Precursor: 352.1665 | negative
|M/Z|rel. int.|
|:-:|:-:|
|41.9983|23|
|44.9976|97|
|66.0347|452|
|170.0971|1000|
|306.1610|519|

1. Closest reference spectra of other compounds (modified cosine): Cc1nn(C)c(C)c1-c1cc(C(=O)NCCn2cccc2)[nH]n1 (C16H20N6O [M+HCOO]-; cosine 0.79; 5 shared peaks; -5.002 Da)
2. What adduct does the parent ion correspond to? [M+HCOO]-
3. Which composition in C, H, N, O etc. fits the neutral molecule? C19H21N3O
4. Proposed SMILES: CC(C)c1cc(C(=O)NCCn2cccc2)c2ccccc2n1
5. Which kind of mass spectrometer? Orbitrap ID-X, MSn scans merged into one pseudo-MS2
6. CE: NCE 15/20/40/60 merged
